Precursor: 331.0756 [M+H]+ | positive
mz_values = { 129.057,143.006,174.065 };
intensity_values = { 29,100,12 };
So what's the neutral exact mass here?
330.0684
Elemental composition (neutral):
C16H12ClFN4O
Proposed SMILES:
c1cc(F)c(Cl)cc1CNC(=O)c1ccc(-n2cccn2)nc1
MS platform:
Orbitrap ID-X
Which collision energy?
NCE 45
